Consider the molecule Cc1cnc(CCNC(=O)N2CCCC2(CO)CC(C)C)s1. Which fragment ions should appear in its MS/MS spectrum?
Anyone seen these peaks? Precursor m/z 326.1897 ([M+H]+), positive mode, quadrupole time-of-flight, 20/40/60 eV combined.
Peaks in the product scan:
Tall (> 30 %)	158.1547 [C9H20NO+], 169.0438 [C7H9N2OS+], 126.0377 [C6H8NS+]
Medium (5–30 %)	143.0644 [C6H11N2S+], 114.0375 [C5H8NS+], 326.1903 [C16H28N3O2S+], 81.0700 [C6H9+], 184.1340 [C10H18NO2+], 73.0108, 140.1439 [C9H18N+], 123.1174 [C9H15+], 141.1281 [C9H17O+], 166.1233 [C10H16NO+], 128.0712 [C6H10NO2+]
Short (≤ 5 %)	71.0494 [C4H7O+], 124.1138 [C8H14N+], 79.0545 [C6H7+], 113.0299 [C5H7NS+], 95.0857 [C7H11+], 84.0808 [C5H10N+]
CCS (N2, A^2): 178.1
